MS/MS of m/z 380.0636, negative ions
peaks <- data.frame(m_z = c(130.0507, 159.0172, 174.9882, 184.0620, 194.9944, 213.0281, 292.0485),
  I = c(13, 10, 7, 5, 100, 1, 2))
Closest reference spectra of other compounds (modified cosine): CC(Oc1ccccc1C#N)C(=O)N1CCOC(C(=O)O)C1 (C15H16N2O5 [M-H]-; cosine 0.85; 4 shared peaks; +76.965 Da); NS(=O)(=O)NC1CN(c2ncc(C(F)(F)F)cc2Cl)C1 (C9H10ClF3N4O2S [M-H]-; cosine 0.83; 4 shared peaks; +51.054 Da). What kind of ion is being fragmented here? [M-H]-. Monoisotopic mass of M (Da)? 381.0703. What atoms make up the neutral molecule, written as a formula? C14H15ClF3N3O4. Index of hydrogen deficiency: 7. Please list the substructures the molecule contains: carboxylic acid; amide; pyridine; morpholine; trifluoromethyl; aryl chloride. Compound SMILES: O=C(O)C1CN(C(=O)CCNc2ncc(C(F)(F)F)cc2Cl)CCO1. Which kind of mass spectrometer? Bruker timsTOF Pro 2. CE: 40 eV. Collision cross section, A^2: 178.9.
